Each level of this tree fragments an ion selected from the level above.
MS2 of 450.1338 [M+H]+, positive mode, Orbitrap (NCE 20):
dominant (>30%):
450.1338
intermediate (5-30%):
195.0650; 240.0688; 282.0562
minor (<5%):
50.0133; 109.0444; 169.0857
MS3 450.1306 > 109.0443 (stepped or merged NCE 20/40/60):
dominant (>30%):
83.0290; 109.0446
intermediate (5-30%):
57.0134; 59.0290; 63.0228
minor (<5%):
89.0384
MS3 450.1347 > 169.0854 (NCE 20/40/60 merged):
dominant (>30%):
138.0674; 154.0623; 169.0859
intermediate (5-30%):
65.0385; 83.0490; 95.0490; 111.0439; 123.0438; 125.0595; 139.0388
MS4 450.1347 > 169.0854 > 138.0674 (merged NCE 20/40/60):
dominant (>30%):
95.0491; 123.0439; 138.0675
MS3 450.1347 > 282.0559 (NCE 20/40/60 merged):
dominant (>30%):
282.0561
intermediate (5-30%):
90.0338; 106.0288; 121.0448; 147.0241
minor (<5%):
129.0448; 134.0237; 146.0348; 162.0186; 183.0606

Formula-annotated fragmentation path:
C25H21FNO6+ -(C16H8FNO3)-> C9H13O3+ -(CH3O)-> C8H10O2+
C25H21FNO6+ -(C9H12O3)-> C16H9FNO3+
1. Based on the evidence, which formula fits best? C25H20FNO6
2. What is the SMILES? C(=O)(Nc1ccc2oc(-c3ccccc3F)cc(=O)c2c1)c1cc(OC)c(OC)c(OC)c1
